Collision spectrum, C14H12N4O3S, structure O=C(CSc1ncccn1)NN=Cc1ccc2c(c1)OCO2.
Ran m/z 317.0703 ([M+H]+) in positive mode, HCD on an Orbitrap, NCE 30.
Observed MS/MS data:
TALL (over 30%) at m/z 125.0165 [C5H5N2S+] 153.0116 [C6H5N2OS+].
MEDIUM (5 to 30%) at m/z 113.0166 [C4H5N2S+] 165.0659 [C8H9N2O2+].
SHORT (up to 5%) at m/z 163.0505 [C8H7N2O2+] 199.0062.
